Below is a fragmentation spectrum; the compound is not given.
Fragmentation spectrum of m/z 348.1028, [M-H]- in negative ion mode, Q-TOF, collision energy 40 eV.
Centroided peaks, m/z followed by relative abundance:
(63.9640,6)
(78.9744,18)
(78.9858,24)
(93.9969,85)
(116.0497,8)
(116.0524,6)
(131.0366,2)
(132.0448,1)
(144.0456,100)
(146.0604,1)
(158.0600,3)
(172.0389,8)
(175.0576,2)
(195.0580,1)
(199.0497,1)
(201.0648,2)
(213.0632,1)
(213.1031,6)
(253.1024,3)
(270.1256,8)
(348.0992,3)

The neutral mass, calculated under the [M-H]- assumption, is 348.1028 + 1.0073 = 349.1101 Da.
Tolerance 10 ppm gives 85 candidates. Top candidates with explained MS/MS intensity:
C16H19N3O4S +1.3 ppm, 100%
C14H24NO5PS -3.4 ppm, 100%
C11H20ClN7O2S +3.7 ppm, 100%
C10H20N7O3PS +4.2 ppm, 100%
Equal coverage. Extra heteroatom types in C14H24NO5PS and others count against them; C16H19N3O4S stands (+1.3 ppm, RDBE 9).
Consistent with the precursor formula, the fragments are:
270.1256 C15H16N3O2-, loss of CH2O2S
144.0456 C9H6NO-, loss of C7H12N2O3S
116.0524 C5H10NS-, loss of C11H8N2O4
116.0497 C8H6N-, loss of C8H12N2O4S
93.9969 CH4NO2S-, loss of C15H14N2O2
78.9858 CH3O2S-, loss of C15H15N3O2
78.9744 HNO2S-, loss of C16H17N2O2
Assigned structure CS(=O)(=O)NC1CCCN(C(=O)c2cc(O)nc3ccccc23)C1; molecular formula C16H19N3O4S.
